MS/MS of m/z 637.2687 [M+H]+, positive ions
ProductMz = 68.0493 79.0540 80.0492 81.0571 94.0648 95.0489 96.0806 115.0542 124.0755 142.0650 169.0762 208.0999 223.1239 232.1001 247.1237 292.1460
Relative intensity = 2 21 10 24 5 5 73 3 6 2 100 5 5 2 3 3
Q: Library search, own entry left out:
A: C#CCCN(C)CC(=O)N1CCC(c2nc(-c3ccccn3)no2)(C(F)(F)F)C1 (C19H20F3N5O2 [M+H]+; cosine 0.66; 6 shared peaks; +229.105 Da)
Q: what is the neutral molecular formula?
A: C32H35F3N8OS
Q: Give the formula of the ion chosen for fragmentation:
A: C32H36F3N8OS+
Q: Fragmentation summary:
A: 169.0762 C11H9N2+; 124.0755 C7H10NO+; 96.0806 C6H10N+; 80.0492 C5H6N+; 79.0540 C6H7+
Q: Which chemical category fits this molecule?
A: N-alkylindoles
Q: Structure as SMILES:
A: CNc1nc(NC2CCN(Cc3ccc4c(cc(C#N)n4CC45CC(NC=O)(C4)C5)c3C)CC2)c2cc(CC(F)(F)F)sc2n1
Q: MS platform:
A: Orbitrap ID-X
Q: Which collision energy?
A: NCE 60%
